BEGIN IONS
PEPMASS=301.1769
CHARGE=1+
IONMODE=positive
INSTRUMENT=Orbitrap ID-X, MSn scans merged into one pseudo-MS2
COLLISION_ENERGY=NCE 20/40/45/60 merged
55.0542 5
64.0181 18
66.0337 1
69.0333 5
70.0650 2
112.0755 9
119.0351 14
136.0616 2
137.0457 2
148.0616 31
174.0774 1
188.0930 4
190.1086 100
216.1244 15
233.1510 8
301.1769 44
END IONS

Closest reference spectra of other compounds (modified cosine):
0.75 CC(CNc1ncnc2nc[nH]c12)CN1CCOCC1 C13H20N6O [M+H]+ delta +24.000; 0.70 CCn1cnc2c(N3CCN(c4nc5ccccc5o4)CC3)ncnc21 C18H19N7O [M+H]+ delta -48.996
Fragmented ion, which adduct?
[M+H]+
Which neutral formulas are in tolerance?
C15H20N6O (-0.8 ppm), C17H23F3O (-1.6 ppm), C20H22F2 (+2.2 ppm), C14H24N2O5 (+3.7 ppm); 10 CHNOPSFCl formulas within 5 ppm
Best-fit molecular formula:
C15H20N6O
SMILES:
O=C(NCCn1ncc2c(N3CCCC3)ncnc21)C1CC1
